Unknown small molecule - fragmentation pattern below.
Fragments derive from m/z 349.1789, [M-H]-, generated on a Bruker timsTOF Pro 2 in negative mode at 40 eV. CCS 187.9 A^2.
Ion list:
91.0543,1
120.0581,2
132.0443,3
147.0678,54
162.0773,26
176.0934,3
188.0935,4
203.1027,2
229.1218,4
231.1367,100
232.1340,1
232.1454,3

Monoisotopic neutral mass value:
350.1855
Which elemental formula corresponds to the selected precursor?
C19H21N6O-
Main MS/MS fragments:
231.1367 C11H15N6-; 229.1218 C11H13N6-; 188.0935 C9H10N5-; 162.0773 C7H8N5-; 147.0678 C7H7N4-
Label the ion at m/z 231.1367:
C11H15N6-
Which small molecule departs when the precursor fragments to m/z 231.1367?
C8H6O
Predicted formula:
C19H22N6O
What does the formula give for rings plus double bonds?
12
Functional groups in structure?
amide; benzene ring; pyrrolidine
Annotation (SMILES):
CCc1nnc2ccc(NC3CCN(C(=O)Cc4ccccc4)C3)nn12
